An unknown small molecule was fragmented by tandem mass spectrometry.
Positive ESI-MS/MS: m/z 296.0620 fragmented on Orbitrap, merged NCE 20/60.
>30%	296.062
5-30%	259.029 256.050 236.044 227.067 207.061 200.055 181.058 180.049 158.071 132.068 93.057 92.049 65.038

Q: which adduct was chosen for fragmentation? [M+H]+. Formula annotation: C11H7F6N3. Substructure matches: aniline nitrogen; benzene ring; pyrazole; trifluoromethyl. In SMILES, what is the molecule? Nc1ccc(-n2nc(C(F)(F)F)cc2C(F)(F)F)cc1.
